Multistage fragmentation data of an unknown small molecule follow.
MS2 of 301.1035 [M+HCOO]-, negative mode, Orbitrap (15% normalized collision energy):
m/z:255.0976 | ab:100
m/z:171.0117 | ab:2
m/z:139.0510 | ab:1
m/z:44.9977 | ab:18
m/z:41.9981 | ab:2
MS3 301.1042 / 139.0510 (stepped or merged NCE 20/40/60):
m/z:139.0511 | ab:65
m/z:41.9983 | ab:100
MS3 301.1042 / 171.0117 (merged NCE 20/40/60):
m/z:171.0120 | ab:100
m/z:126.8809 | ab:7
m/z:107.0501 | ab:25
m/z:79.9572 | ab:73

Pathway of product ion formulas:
C12H17N2O7-, minus C6H10O5 gives C6H7N2O2-
formula: C11H16N2O5
class: Pyrimidine nucleosides / Pyrimidine 2-deoxyribonucleosides
smiles: CCc1cn(C2CC(O)C(CO)O2)c(=O)[nH]c1=O
name: edoxudine
